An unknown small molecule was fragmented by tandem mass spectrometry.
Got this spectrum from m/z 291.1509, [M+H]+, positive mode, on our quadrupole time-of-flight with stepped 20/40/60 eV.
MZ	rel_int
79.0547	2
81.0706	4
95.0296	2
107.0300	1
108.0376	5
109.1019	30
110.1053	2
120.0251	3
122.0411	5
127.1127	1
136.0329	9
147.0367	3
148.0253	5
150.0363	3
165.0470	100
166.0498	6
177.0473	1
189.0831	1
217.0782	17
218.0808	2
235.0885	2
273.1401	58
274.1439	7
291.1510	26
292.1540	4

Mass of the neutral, [M+H]+ basis: 291.1509 - 1.0073 = 290.1436 Da
Got 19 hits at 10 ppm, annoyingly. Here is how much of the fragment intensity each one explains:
C17H23O2P +0.2 ppm, 81%
C18H23ClO -0.4 ppm, 79%
C16H19FN2O2 +2.0 ppm, 91%
C19H18N2O +5.9 ppm, 83%
m/z 147.0367 fits C8H4FN2+ from C16H19FN2O2 but has no sub-formula in C19H18N2O.
Record: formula C16H19FN2O2; mass accuracy +2.0 ppm; RDBE 8; chosen by fragment support.
How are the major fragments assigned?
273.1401 C16H18FN2O+, loss of water (H2O)
217.0782 C12H10FN2O+, loss of C4H10O
165.0470 C8H6FN2O+, loss of C8H14O
147.0367 C8H4FN2+, loss of C8H16O2
109.1019 C8H13+, loss of C8H7FN2O2
81.0706 C6H9+, loss of C10H11FN2O2
Spectrum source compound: CC1(C)CC(n2ncc3cc(F)ccc3c2=O)C(C)(C)O1, C16H19FN2O2.
